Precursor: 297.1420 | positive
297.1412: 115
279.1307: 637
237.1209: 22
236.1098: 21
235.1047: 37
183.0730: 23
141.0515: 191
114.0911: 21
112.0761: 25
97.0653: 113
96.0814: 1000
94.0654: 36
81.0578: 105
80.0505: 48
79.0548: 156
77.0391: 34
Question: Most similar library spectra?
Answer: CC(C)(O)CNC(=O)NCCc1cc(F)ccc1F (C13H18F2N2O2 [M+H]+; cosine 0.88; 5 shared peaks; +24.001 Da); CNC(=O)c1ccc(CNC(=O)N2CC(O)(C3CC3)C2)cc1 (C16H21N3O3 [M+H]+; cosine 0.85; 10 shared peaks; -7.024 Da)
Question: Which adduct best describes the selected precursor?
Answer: [M+H]+
Question: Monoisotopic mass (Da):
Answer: 296.1336
Question: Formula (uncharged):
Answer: C15H18F2N2O2
Question: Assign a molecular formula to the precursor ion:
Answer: C15H19F2N2O2+
Question: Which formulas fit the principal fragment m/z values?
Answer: 279.1307 C15H17F2N2O+, 141.0515 C8H7F2+, 97.0653 C6H9O+, 96.0814 C6H10N+, 79.0548 C6H7+
Question: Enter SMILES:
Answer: C(Cc1cccc(F)c1F)NC(=O)N1CC(O)(C2CC2)C1
Question: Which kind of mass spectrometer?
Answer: Bruker timsTOF Pro 2
Question: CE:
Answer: 20 eV
Question: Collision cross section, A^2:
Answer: 165.2
